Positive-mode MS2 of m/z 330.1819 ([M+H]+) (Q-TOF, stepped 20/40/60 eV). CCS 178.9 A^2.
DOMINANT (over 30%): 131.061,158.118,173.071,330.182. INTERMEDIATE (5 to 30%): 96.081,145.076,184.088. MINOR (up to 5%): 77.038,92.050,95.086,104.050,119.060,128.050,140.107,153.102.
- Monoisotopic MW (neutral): 329.1739
- Which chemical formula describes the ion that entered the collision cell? C18H24N3O3+
- Which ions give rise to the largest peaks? 173.071 C10H9N2O+; 158.118 C8H16NO2+; 145.076 C9H9N2+; 131.061 C8H7N2+; 96.081 C6H10N+
- Interpret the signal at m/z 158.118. C8H16NO2+
- Loss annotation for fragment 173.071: C8H15NO2
- From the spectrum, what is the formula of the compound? C18H23N3O3
- DBE: 9
- Functional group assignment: carboxylic acid; amide; benzene ring; piperidine; imidazole
- Can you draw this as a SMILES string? C1CCC(CCC(=O)O)CN1C(=O)CCc1nc2ccccc2[nH]1
